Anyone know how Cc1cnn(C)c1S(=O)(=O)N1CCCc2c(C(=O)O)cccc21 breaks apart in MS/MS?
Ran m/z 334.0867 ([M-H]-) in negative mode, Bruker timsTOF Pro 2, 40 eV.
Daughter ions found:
strong (>30%): 95.0609 159.0230
medium (5-30%): 131.0744
weak (<5%): 68.0498 175.0634
CCS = 185.5
